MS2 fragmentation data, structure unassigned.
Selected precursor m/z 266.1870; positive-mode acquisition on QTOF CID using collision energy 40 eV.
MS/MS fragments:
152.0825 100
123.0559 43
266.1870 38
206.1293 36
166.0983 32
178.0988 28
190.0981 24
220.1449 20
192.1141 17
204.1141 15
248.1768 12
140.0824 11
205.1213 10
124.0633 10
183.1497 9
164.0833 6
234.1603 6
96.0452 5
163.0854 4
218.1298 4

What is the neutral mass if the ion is [M+H]+? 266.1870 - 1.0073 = 265.1797 Da.
Formula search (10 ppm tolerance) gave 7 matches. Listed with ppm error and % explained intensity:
C11H24FN3O3 -1.7 ppm, 18%
C14H23N3O2 +2.6 ppm, 88%
C12H28NO3P -3.6 ppm, 21%
C9H24ClN7 +5.9 ppm, 88%
C7H20FN9O +8.4 ppm, 52%
Candidates C14H23N3O2 and C9H24ClN7 share identical fragment coverage; final call C14H23N3O2 (+2.6 ppm, RDBE 5).
Observed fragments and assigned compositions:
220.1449 C12H18N3O+, loss of C2H6O
206.1293 C11H16N3O+, loss of C3H8O
204.1141 C11H14N3O+, loss of C3H10O
192.1141 C10H14N3O+, loss of C4H10O
190.0981 C10H12N3O+, loss of C4H12O
178.0988 C9H12N3O+, loss of C5H12O
166.0983 C8H12N3O+, loss of C6H12O
152.0825 C7H10N3O+, loss of C7H14O
123.0559 C6H7N2O+, loss of C8H17NO
Fragmentation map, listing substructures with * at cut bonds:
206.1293 *CC1(*)CCN(c2nc(C)cc(OC)n2)C1
204.1141 *CC1(*)CCN(c2nc(C)cc(OC)n2)C1
178.0988 *CCN(C*)c1nc(C)cc(OC)n1
123.0559 *c1nc(C)cc(OC)n1
Hence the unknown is COc1cc(C)nc(N2CCC(CO)(C(C)C)C2)n1, corresponding to C14H23N3O2.
